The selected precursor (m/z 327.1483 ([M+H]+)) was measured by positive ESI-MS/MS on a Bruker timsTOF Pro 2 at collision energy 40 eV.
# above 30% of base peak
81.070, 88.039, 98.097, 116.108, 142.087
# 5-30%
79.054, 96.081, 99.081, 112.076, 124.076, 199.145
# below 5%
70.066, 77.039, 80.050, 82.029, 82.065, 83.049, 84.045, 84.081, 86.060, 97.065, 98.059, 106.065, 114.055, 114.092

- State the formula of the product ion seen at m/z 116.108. C6H14NO+
- From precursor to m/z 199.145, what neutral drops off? C6H5ClO
- Which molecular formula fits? C16H23ClN2O3
- Give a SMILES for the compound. CC(CNC(=O)N1CCCC(CO)C1)Oc1ccc(Cl)cc1
- Putative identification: N-[2-(4-chlorophenoxy)propyl]-3-(hydroxymethyl)piperidine-1-carboxamide
